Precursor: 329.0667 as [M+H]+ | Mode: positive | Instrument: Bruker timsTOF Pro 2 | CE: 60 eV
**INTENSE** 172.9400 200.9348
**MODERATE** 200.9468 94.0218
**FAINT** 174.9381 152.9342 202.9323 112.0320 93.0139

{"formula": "C14H18BrFN2O", "smiles": "CC(N)C1CCCN(C(=O)c2cc(F)ccc2Br)C1"}
